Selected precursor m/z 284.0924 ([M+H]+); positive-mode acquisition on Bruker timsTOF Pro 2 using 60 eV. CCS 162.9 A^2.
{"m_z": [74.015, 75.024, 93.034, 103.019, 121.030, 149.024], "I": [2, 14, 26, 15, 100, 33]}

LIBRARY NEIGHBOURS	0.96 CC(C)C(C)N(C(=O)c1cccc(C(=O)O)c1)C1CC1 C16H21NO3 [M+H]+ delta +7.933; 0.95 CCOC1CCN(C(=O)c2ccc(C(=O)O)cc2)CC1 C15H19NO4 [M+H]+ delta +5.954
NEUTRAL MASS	283.0845
CANDIDATE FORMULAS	C16H13NO4 (+2.4 ppm), C10H14N5O3P (+6.0 ppm), C8H18ClN5O2S (-6.5 ppm); 33 CHNOPSFCl formulas within 10 ppm
FORMULA	C16H13NO4
RDBE	11
SMILES	O=C(O)c1cccc(C(=O)N2CCOc3ccccc32)c1
NAME	3-(3,4-dihydro-2H-1,4-benzoxazine-4-carbonyl)benzoic acid
